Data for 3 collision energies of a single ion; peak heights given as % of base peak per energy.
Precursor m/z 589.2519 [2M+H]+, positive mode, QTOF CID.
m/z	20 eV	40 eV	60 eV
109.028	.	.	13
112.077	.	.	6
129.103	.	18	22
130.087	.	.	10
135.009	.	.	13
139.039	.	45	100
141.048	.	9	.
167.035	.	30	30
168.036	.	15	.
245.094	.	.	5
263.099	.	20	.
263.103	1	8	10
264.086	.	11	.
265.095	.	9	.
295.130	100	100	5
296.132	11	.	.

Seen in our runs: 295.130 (C14H19N2O5+) tops the low-energy scan, 139.039 (C7H7O3+) tops the high-energy scan.
Fragment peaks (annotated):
295.130 C14H19N2O5+, 264.086 C13H14NO5+, 263.103 C13H15N2O4+, 139.039 C7H7O3+, 135.009 C7H3O3+, 129.103 C6H13N2O+, 109.028 C6H5O2+
Deduce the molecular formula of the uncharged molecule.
C14H18N2O5
SMILES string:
COC(=O)Cc1occc1C(=O)NC1CCC(=O)N(C)C1
Name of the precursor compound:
methyl 2-{3-[(1-methyl-6-oxopiperidin-3-yl)carbamoyl]furan-2-yl}acetate
